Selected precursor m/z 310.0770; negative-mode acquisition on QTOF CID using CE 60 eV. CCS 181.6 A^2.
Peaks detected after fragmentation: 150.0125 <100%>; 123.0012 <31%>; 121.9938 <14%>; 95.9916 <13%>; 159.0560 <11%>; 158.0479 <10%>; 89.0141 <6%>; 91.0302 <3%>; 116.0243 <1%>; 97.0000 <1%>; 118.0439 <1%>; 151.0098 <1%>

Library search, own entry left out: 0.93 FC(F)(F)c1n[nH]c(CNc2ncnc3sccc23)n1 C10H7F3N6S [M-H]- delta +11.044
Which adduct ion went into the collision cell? [M-H]-
Formula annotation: C15H13N5OS
What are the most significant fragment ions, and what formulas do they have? 159.0560 C9H7N2O-, 150.0125 C6H4N3S-
Suggested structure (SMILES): CC(Nc1ncnc2sccc12)c1ccc2[nH]c(=O)[nH]c2c1
